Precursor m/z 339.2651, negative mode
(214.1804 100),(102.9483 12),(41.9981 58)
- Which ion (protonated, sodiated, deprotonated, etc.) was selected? [M-H]-
- Determine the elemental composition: C19H36N2O3
- Precursor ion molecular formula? C19H35N2O3-
- Do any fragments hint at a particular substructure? 41.9981 = cyanate
- Give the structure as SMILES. O=C(O)CCCCCCCCCCCNC(=O)NC1CCCCC1
- Title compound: CUDA
- Instrument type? Orbitrap ID-X
- Energy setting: NCE 60%
